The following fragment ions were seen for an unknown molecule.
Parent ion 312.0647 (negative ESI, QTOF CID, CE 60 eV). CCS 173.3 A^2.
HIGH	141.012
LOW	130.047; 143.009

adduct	[M-H]-
neutral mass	313.0717
precursor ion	C14H15ClNO5-
fragments	141.012 C7H6ClO-
formula	C14H16ClNO5
rdbe	7
groups	carboxylic acid; amide; benzene ring; morpholine; aryl chloride
smiles	Cc1c(Cl)cccc1OCC(=O)N1CCOCC1C(=O)O
name	4-[2-(3-chloro-2-methylphenoxy)acetyl]morpholine-3-carboxylic acid
